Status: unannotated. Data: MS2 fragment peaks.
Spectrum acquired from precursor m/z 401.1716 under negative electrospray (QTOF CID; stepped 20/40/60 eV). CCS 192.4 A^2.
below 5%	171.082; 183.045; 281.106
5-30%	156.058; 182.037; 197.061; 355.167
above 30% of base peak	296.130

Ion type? [M+HCOO]-
How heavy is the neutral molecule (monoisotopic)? 356.1736
Calculated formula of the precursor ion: C21H25N2O6-
Main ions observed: 355.167 C20H23N2O4-; 296.130 C18H18NO3-; 197.061 C13H9O2-; 183.045 C12H7O2-; 182.037 C12H6O2-; 156.058 C11H8O-
Assign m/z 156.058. C11H8O-
What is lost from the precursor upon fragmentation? CH2O2 (formic acid from the adduct) to 355.167
Formula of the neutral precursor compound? C20H24N2O4
Index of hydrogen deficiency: 10
Identify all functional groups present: amide; alcohol; methoxy; benzene ring; piperidine
Inferred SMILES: COc1ccc2cccc(CC(=O)N3CCCC(O)(CC(N)=O)C3)c2c1
Which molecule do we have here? 2-{3-hydroxy-1-[2-(7-methoxynaphthalen-1-yl)acetyl]piperidin-3-yl}acetamide
